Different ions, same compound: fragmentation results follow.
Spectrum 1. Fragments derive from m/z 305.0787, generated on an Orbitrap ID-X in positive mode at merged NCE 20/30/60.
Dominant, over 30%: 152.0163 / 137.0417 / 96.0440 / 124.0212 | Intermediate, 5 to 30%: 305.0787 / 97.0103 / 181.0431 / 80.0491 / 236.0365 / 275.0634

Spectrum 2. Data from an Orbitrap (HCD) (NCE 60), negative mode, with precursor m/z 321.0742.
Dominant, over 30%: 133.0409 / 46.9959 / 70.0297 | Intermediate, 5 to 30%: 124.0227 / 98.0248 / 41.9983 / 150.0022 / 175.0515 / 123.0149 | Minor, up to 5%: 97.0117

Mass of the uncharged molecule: 322.0820 from 305.0787 as [M+H-H2O]+, 322.0815 from 321.0742 as [M-H]-.
FORMULA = C15H18N2O2S2
FRAGMENTS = from the [M+H-H2O]+ precursor, 152.0163 C7H6NOS+; 137.0417 C8H9S+; 124.0212 C6H6NS+; 97.0103 C5H5S+; 96.0440 C5H6NO+
SMILES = CSc1ncccc1C(=O)NCC(C)(O)Cc1ccsc1
